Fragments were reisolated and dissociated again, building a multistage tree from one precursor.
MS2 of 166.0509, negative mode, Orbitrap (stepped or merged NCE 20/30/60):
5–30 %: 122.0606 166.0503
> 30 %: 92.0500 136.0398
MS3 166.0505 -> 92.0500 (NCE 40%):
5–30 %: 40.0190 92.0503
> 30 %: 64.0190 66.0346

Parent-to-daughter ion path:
C8H8NO3- -(C2H2O3)-> C6H6N-
{"adduct": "[M-H]-", "formula": "C8H9NO3", "smiles": "C1COCc2cc(C(=O)O)[nH]c21"}
